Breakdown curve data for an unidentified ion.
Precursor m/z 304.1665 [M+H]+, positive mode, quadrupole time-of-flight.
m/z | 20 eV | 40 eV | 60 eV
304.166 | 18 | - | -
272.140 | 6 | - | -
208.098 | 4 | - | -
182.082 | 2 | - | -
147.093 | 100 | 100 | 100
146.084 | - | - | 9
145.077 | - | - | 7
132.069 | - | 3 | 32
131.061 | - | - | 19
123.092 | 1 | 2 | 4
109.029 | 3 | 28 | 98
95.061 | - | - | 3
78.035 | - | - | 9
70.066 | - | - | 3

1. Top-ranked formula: C16H21N3O3
2. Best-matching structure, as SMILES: COC1CC(c2nc(C)c(C)[nH]2)N(C(=O)c2ccc(C)o2)C1
